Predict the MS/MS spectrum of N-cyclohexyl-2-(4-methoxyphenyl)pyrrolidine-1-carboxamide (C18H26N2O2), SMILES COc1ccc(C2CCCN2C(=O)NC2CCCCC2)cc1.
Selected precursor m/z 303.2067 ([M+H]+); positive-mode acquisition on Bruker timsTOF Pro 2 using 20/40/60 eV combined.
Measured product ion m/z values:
strong (>30%): 161.097 70.066 303.208 146.073 121.066
medium (5-30%): 91.055 178.123 131.050
Collision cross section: 175.9
